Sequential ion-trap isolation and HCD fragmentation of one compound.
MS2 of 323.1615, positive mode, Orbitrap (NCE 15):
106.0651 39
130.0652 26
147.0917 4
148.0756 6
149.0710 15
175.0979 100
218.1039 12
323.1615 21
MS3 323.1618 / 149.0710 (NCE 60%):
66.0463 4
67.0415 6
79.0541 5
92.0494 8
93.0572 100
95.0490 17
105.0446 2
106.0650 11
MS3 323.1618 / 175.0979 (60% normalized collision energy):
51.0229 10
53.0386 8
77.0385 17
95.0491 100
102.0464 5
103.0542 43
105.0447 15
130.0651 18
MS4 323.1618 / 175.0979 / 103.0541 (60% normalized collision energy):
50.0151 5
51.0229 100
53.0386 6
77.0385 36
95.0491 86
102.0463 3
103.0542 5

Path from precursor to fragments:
C17H19N6O+, minus C9H10N4 gives C8H9N2O+
C17H19N6O+, minus C8H8N2O gives C9H11N4+
Q: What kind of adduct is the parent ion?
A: [M+H]+
Q: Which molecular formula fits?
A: C17H18N6O
Q: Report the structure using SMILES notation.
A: O=C(NCCc1ccncc1)NCc1cn(-c2ccccc2)nn1
